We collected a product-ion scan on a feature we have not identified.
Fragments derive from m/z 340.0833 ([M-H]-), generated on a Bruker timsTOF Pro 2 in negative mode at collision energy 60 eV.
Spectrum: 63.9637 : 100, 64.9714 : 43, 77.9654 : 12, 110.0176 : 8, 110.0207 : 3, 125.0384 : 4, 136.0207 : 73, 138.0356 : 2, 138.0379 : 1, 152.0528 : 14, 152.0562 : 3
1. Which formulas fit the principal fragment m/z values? 110.0176 C6H3FO-, 77.9654 NO2S-, 64.9714 HO2S-, 63.9637 O2S-
2. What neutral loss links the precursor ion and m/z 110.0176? C10H13FNO2S
3. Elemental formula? C16H17F2NO3S
4. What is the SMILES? CC(NS(=O)(=O)Cc1ccc(F)cc1)c1ccc(OC)c(F)c1
5. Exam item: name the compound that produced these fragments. N-[1-(3-fluoro-4-methoxyphenyl)ethyl]-1-(4-fluorophenyl)methanesulfonamide
